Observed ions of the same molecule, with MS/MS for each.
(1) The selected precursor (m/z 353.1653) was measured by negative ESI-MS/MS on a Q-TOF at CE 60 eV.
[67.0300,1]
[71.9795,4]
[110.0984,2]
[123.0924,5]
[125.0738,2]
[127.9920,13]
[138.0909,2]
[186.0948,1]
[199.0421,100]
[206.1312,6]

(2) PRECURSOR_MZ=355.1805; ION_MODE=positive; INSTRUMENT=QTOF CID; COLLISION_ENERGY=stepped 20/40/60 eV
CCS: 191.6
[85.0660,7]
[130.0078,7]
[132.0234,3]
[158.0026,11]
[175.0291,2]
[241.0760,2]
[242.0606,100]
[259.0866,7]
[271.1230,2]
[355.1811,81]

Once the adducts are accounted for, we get 354.1726 from 353.1653 as [M-H]-; 354.1732 from 355.1805 as [M+H]+.
1. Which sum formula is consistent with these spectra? C16H26N4O3S
2. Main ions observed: from the [M+H]+ precursor, 259.0866 C9H15N4O3S+; 242.0606 C9H12N3O3S+; 158.0026 C4H4N3O2S+; 130.0078 C3H4N3OS+; 85.0660 C5H9O+
3. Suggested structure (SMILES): O=C(CSc1n[nH]c(=O)n1CC1CCCO1)NC1CCCCCC1
